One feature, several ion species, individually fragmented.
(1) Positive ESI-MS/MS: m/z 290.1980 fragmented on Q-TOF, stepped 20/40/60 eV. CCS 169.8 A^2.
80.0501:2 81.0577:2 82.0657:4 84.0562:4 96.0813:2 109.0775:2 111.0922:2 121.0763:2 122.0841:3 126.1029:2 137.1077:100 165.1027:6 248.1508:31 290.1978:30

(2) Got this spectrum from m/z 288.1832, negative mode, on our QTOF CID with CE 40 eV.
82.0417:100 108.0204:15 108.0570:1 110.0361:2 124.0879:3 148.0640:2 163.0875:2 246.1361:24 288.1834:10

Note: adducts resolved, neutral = 289.1907 from 290.1980 as [M+H]+; 289.1905 from 288.1832 as [M-H]-.
formula: C15H23N5O
fragments: from the [M+H]+ precursor, 248.1508 C12H18N5O+; 165.1027 C9H13N2O+; 137.1077 C8H13N2+; 84.0562 C3H6N3+
smiles: Cc1nn(C)c(C)c1C(C)C(=O)Nc1ccnn1C(C)C
